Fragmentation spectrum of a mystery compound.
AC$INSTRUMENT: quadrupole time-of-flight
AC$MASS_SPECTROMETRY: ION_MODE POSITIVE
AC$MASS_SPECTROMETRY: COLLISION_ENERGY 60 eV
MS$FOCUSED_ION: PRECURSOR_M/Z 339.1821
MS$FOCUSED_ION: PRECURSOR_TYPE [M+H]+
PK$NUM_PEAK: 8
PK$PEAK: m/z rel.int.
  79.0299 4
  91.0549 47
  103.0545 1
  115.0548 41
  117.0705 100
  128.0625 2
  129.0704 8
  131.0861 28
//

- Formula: C19H22N4O2
- SMILES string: CC(C)C1CC(CNC(=O)c2nccnc2C(N)=O)c2ccccc21
